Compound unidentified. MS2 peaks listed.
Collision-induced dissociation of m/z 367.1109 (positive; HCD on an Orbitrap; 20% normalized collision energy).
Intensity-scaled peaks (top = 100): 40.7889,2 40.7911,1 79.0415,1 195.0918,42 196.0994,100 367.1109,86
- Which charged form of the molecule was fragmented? [M+H]+
- What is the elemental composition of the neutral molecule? C20H18N2O3S
- Compound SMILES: COc1ccc(S(=O)(=O)Nc2ccccc2C=Cc2ccncc2)cc1
